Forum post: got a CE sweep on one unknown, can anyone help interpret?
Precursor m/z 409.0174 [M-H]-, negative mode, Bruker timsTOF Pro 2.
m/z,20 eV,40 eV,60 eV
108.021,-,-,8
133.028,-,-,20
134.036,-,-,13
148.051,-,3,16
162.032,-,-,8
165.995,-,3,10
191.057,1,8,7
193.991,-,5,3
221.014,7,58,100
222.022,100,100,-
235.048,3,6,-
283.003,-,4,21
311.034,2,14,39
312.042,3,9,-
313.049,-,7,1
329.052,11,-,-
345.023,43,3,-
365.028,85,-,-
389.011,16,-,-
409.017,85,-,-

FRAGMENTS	389.011 C16H10ClN4O4S-, 365.028 C15H11ClFN4O2S-, 329.052 C15H10FN4O2S-, 221.014 C8H5N4O2S-
FORMULA	C16H12ClFN4O4S
SMILES	O=C(O)CCc1nc2c(=O)[nH]c(SCc3c(F)cccc3Cl)nc2nc1O
NAME	3-(2-{[(2-chloro-6-fluorophenyl)methyl]sulfanyl}-7-hydroxy-4-oxo-3,4-dihydropteridin-6-yl)propanoic acid
